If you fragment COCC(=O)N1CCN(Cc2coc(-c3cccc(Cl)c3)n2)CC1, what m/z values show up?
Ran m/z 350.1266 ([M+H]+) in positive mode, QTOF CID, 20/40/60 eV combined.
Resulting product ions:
s over 30%: 137.0159; 192.0219; 350.1271
m 5 to 30%: 101.0389; 102.0466; 164.0268
CCS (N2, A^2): 188.2
